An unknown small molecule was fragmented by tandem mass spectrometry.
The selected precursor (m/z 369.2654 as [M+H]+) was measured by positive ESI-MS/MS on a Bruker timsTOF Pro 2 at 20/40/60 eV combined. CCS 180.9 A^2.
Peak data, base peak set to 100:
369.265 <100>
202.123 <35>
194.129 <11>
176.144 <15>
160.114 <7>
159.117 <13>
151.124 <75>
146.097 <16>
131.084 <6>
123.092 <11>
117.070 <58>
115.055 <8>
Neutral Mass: 368.2576
Precursor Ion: C22H33N4O+
Fragments: 202.123 C13H16NO+, 151.124 C9H15N2+, 117.070 C9H9+
Formula: C22H32N4O
Rdbe: 9
Groups: urea; benzene ring; pyrazole
Smiles: Cc1nn(C)c(C)c1CC(C)NC(=O)N1CCc2ccccc2C(C)(C)C1
